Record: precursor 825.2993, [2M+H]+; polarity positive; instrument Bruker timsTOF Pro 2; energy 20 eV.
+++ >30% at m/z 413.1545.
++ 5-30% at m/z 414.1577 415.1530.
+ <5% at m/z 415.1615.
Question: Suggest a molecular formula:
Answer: C22H24N2O4S
Question: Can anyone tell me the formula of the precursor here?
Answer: C44H49N4O8S2+
